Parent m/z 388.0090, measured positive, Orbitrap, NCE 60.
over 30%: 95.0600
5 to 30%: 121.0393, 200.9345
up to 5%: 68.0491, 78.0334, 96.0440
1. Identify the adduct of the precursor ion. [M+H]+
2. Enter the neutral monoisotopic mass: 387.0019
3. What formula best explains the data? C17H11BrFN3O2
4. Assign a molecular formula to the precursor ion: C17H12BrFN3O2+
5. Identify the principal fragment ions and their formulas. 200.9345 C7H3BrFO+; 121.0393 C6H5N2O+; 95.0600 C5H7N2+
6. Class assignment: Carbonyl compounds
7. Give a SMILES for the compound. n1cccc(NC(=O)c2cc(C(=O)c3c(F)cccc3Br)c[nH]2)c1
8. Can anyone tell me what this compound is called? ERK5-IN-2
